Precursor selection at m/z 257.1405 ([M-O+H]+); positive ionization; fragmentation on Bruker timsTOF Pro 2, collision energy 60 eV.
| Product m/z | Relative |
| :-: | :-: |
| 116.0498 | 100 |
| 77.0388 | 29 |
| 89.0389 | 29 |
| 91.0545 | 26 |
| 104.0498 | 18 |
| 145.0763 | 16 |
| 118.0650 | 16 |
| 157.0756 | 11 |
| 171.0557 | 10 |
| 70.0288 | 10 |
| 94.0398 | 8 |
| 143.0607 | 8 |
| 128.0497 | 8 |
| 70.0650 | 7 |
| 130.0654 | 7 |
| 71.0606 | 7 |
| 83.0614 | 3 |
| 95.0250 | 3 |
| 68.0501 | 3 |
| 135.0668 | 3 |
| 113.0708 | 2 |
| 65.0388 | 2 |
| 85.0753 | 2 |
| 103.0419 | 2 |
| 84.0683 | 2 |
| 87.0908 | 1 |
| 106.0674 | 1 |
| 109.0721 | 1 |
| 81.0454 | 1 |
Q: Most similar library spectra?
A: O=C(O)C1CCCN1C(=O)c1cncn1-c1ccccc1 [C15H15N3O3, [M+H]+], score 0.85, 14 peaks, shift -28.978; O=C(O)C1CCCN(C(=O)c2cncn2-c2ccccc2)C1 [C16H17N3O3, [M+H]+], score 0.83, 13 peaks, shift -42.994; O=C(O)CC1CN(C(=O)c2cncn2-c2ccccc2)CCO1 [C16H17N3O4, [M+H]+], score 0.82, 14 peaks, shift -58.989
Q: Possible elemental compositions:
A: C8H22Cl2N6 (-0.6 ppm), C6H18ClFN8O (+1.9 ppm), C14H16N4O2 (+3.0 ppm), C13H21ClN2O2 (-3.7 ppm), C11H20N4O2S (-9.4 ppm); 19 CHNOPSFCl formulas within 10 ppm
Q: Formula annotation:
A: C14H16N4O2
Q: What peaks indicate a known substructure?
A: 91.0545 = benzyl/tropylium; 77.0388 = phenyl
Q: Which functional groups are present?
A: lactam, aniline nitrogen, benzene ring
Q: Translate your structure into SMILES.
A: Cc1noc(C(C)Nc2ccc3c(c2)CCC(=O)N3)n1
Q: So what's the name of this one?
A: 6-{[1-(3-methyl-1,2,4-oxadiazol-5-yl)ethyl]amino}-1,2,3,4-tetrahydroquinolin-2-one
